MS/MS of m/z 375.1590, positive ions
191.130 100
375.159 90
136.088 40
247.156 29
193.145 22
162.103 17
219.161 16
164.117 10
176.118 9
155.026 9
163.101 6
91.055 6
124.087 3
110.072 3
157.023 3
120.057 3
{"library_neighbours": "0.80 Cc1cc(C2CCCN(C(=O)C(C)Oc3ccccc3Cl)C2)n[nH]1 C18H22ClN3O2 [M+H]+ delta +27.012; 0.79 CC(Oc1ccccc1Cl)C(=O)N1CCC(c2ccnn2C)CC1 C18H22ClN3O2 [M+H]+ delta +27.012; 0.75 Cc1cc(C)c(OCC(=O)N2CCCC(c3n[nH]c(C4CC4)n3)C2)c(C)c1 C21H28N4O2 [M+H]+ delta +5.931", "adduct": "[M+H]+", "formula": "C19H23ClN4O2", "smiles": "O=C(C(C)Oc1ccccc1Cl)N1CCCC(c2n[nH]c(C3CC3)n2)C1", "instrument": "Bruker timsTOF Pro 2", "collision_energy": "stepped 20/40/60 eV", "ccs": "180.5"}
